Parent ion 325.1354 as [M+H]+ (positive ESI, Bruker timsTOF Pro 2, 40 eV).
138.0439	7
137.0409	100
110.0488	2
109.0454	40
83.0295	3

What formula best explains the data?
C19H17FN2O2
Resolved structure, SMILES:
C1N(C(=O)c2ccc(CF)cc2)CCC12C(=O)Nc1ccccc12
